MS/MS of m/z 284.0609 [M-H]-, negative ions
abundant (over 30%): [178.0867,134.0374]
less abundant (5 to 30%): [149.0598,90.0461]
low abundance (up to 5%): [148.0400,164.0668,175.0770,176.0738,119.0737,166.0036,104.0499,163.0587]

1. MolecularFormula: C12H15NO5S
2. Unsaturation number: 6
3. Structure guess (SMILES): CCNC(=O)CS(=O)(=O)c1ccc(C(=O)OC)cc1
4. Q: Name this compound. methyl 4-[(ethylcarbamoyl)methanesulfonyl]benzoate
5. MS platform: Bruker timsTOF Pro 2
6. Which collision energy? stepped 20/40/60 eV
7. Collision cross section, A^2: 171.0
